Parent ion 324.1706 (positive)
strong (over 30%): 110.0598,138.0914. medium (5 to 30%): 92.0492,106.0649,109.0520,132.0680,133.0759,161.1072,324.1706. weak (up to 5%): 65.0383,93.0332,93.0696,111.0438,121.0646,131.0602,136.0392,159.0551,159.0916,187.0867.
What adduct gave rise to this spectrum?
[M+H]+
Mass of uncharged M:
323.1634
Candidate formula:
C19H21N3O2
How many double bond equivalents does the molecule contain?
11
Structure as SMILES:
CCOc1ccccc1NC(=O)Nc1cn(CC)c2ccccc12
What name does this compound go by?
1-(2-ethoxyphenyl)-3-(1-ethyl-1H-indol-3-yl)urea
MS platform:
Orbitrap ID-X
Which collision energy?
merged NCE 15/20/60
